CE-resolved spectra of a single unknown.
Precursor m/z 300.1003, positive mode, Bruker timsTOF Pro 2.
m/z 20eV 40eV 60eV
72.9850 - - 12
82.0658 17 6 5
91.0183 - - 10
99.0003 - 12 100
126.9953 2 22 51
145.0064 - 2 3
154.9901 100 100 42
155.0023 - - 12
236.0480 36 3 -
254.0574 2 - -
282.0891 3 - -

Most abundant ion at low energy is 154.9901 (C7H4ClO2+); at high energy it is 99.0003 (C5H4Cl+).
Question: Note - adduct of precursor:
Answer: [M+H]+
Question: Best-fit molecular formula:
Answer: C14H18ClNO4
Question: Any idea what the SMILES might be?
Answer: CCOC1CC(O)(CNC(=O)c2ccc(Cl)c(O)c2)C1
